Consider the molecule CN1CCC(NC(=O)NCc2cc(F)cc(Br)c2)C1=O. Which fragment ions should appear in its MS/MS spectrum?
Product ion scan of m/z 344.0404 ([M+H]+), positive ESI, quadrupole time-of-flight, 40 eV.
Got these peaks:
Tall (> 30 %) at m/z 115.0871 [C5H11N2O+].
Medium (5–30 %) at m/z 87.0913 [C4H11N2+],97.0759 [C5H9N2+].
Short (≤ 5 %) at m/z 70.0647 [C4H8N+],113.0692 [C5H9N2O+],113.0752,141.0643 [C6H9N2O2+],141.0690.
Ion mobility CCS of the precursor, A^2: 169.6
